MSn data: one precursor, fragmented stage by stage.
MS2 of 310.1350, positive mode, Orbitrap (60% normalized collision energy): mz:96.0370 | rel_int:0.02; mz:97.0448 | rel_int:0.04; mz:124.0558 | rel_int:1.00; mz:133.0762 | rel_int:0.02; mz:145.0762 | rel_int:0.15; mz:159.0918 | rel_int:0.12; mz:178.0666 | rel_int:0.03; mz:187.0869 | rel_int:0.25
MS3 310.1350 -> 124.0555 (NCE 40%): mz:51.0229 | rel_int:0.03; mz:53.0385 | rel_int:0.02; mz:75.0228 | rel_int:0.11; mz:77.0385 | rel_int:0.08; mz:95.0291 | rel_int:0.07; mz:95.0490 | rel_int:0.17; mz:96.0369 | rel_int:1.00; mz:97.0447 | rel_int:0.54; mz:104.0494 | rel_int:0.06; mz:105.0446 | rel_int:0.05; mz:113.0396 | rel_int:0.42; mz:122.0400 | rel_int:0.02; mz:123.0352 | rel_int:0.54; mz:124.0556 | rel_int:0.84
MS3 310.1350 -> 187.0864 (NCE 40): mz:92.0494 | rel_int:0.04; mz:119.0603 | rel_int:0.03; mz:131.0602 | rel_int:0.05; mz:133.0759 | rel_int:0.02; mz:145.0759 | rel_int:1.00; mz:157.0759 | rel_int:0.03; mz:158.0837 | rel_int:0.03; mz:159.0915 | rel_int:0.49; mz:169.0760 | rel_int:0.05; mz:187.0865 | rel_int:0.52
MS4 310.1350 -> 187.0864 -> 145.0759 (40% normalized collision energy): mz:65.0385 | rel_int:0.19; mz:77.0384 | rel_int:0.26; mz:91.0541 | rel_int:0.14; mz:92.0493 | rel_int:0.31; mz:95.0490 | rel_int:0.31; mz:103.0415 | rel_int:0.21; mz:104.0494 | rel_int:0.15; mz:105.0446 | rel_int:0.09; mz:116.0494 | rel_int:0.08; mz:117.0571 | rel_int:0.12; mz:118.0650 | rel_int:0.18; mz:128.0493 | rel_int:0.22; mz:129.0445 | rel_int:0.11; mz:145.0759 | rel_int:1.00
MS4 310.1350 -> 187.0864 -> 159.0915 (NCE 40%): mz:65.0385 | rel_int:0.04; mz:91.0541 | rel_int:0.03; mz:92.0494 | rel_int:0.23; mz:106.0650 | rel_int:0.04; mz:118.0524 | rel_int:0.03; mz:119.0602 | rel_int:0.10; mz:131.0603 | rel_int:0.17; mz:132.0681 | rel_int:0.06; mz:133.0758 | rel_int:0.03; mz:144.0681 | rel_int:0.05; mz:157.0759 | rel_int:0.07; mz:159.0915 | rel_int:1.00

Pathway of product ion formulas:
C18H17FN3O+ -(C11H10N2O)-> C7H7FN+
C18H17FN3O+ -(C7H6FN)-> C11H11N2O+ -(C2H2O)-> C9H9N2+
C18H17FN3O+ -(C7H6FN)-> C11H11N2O+ -(CO)-> C10H11N2+
- What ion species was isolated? [M+H]+
- Give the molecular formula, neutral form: C18H16FN3O
- Structure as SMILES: Cn1c(C2CC(=O)N(c3ccc(F)cc3)C2)nc2ccccc21
